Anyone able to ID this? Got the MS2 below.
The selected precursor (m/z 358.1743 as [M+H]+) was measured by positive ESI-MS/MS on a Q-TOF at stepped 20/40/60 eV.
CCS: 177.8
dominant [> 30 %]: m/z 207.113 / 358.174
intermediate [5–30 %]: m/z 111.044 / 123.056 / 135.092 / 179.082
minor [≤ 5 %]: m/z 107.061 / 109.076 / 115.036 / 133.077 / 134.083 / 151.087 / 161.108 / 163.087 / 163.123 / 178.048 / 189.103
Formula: C17H22F3N3O2. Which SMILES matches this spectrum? CCn1ccnc1C1OCCCC1C(=O)N1CC=C(C(F)(F)F)CC1.
